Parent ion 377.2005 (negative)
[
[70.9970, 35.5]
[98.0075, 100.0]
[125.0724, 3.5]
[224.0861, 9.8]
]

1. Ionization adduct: [M-H]-
2. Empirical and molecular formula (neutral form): C19H30N4O2S
3. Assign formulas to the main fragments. 224.0861 C10H14N3OS-; 125.0724 C6H9N2O-; 98.0075 C4H4NS-
4. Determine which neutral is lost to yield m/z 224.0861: C9H15NO
5. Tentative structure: Cc1ncsc1C(=O)NC1CCN(C(=O)NC2CCCCCCC2)CC1
6. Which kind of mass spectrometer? Bruker timsTOF Pro 2
7. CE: 40 eV
8. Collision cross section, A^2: 207.6
